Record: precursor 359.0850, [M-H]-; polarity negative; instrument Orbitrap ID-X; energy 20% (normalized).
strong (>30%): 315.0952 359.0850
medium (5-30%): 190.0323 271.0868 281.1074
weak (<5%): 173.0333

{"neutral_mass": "360.0932", "formula": "C21H16N2O2S", "fragments": "315.0952 C20H15N2S-; 281.1074 C20H13N2-; 271.0868 C18H11N2O-; 190.0323 C10H8NOS-", "smiles": "CC1SC2(C(=O)Nc3ccccc32)N(c2ccc3ccccc3c2)C1=O", "name": "5'-methyl-3'-(2-naphthyl)-1,3-dihydrospiro(2H-indole-3,2'-[1,3]-thiazolidine)-2,4'-dione"}
